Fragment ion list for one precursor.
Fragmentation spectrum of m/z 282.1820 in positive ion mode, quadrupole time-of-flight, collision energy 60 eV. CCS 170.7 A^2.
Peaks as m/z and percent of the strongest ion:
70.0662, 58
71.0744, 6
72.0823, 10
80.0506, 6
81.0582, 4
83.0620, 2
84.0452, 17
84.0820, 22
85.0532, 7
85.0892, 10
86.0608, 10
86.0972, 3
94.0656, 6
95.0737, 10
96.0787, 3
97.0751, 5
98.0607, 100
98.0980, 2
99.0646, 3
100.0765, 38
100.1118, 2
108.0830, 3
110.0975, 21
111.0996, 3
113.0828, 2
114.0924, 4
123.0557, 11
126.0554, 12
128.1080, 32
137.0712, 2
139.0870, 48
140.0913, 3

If [M+H]+ is correct, the neutral compound is 282.1820 - 1.0073 = 281.1747 Da.
With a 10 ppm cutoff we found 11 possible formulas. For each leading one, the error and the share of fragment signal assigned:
C14H23N3O3 +2.8 ppm, 96%
C9H24ClN7O +5.8 ppm, 47%
C12H20FN7 -6.0 ppm, 88%
C8H24N7O2P +6.5 ppm, 91%
Fragment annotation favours C14H23N3O3, with a +2.8 ppm error and RDBE of 5.
Going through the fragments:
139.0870 C7H11N2O+, loss of C7H13NO2
128.1080 C7H14NO+, loss of C7H10N2O2
100.0765 C5H10NO+, loss of C9H14N2O2; methylene-morpholinium
98.0607 C5H8NO+, loss of C9H16N2O2
70.0662 C4H8N+, loss of C10H16N2O3
The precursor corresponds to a C14H23N3O3 species with structure Cc1noc(C)c1N(C)CC(=O)N1CC(C)OC(C)C1.
